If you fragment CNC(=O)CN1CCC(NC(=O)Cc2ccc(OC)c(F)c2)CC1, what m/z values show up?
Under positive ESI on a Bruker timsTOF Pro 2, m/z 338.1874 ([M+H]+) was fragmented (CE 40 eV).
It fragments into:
- Large [above 30% of base peak]: 70.066 [C4H8N+] 96.081 [C6H10N+] 139.056 [C8H8FO+] 236.109 [C13H15FNO2+]
- Medium [5-30%]: 84.081 [C5H10N+] 101.072 [C4H9N2O+] 113.108 [C6H13N2+] 124.077 155.119 [C8H15N2O+] 250.124 [C14H17FNO2+] 279.150
- Small [below 5%]: 222.094 [C12H13FNO2+]
